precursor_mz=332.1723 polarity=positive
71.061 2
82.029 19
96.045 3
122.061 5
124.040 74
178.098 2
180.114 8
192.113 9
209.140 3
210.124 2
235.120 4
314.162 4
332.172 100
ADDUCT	[M+H]+
FORMULA	C16H21N5O3
FRAGMENTS	314.162 C16H20N5O2+; 192.113 C10H14N3O+; 180.114 C9H14N3O+; 124.040 C6H6NO2+; 82.029 C4H4NO+
NEUTRAL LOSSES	H2O (water) to 314.162
SMILES	Cc1nc(C(=O)N2CCC(c3cc(O)nc(N(C)C)n3)C2)c(C)o1
INSTRUMENT	Bruker timsTOF Pro 2
COLLISION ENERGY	stepped 20/40/60 eV
CCS	176.1
